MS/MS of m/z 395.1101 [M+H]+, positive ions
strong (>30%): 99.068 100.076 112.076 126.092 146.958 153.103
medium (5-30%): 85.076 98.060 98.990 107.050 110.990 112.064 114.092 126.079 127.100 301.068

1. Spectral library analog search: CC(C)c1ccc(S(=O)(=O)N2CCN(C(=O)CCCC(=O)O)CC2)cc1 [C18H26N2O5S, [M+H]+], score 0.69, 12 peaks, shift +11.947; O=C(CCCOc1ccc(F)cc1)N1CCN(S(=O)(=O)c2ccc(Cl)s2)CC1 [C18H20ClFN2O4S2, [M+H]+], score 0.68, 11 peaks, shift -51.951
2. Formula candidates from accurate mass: C16H16F2N6O2S (+1.2 ppm), C18H22N2O4S2 (+1.8 ppm), C19H10N10O (-2.7 ppm), C20H23ClO4S (+5.7 ppm), C14H19F5O7 (-5.8 ppm); 188 CHNOPSFCl formulas within 10 ppm
3. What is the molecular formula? C18H22N2O4S2
4. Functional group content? amide; sulfonamide; benzene ring; piperazine; thiophene
5. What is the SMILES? O=C(CCCOc1ccccc1)N1CCN(S(=O)(=O)c2cccs2)CC1
6. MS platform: Bruker timsTOF Pro 2
7. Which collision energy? 60 eV
8. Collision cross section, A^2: 190.3
